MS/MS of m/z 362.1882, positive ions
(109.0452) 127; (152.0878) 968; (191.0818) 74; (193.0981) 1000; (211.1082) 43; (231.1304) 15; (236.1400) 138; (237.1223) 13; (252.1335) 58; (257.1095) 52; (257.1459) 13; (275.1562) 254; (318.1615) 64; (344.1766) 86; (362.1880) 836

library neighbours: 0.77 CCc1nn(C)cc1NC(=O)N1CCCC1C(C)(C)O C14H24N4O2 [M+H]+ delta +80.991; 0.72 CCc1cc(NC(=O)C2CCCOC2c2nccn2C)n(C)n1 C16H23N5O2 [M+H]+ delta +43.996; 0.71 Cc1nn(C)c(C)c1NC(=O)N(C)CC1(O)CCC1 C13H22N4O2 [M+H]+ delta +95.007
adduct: [M+H]+
neutral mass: 361.1802
candidate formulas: C19H24FN3O3 (+2.1 ppm), C15H23N9S (+3.4 ppm), C14H22F3N7O (-7.9 ppm), C17H32NO3PS (-8.7 ppm); 58 CHNOPSFCl formulas within 10 ppm
formula: C19H24FN3O3
precursor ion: C19H25FN3O3+
rdbe: 9
groups: amide, alcohol, benzene ring, pyrazole, aryl fluoride
smiles: CC1Cc2c(C(=O)N(CCO)Cc3cccc(F)c3)nn(C)c2C(C)O1
instrument: Bruker timsTOF Pro 2
collision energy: 20 eV
ccs: 188.3
